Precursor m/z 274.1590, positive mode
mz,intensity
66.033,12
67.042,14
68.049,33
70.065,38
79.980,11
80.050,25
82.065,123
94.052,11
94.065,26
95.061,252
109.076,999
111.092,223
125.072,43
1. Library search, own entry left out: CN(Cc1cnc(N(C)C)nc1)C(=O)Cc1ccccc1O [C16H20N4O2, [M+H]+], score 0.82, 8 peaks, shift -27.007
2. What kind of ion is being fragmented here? [M+H]+
3. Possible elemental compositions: C20H19N (-0.1 ppm), C12H20F5N (+0.5 ppm), C12H23N3O2S (+2.3 ppm), C13H24NO3P (+8.6 ppm); 11 CHNOPSFCl formulas within 10 ppm
4. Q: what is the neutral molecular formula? C12H23N3O2S
5. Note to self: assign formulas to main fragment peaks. 111.092 C6H11N2+, 109.076 C6H9N2+, 95.061 C5H7N2+, 82.065 C5H8N+
6. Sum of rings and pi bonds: 3
7. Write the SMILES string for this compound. Cc1nn(C)c(C)c1S(=O)(=O)NC(C)C(C)(C)C
8. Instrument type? Bruker timsTOF Pro 2
9. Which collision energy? 60 eV
10. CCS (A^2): 164.5
